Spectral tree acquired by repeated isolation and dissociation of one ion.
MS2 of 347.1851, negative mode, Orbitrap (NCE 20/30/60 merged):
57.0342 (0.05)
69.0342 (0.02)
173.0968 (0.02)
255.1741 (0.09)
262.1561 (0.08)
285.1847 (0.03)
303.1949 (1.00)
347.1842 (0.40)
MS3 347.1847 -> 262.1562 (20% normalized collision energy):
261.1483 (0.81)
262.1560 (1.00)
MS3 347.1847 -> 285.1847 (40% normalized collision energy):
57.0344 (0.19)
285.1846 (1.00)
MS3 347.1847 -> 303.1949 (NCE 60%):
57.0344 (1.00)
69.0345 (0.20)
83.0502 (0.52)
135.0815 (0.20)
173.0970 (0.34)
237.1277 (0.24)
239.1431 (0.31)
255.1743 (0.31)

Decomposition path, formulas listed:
C20H27O5- -(C4H5O2)-> C16H22O3-
C20H27O5- -(CH2O3)-> C19H25O2-
C20H27O5- -(CO2)-> C19H27O3-
So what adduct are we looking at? [M-H]-. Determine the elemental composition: C20H28O5. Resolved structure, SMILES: C=C1CCC2C(C)(CO)C(O)CCC2(C)C1CC(=O)C1=CCOC1=O.
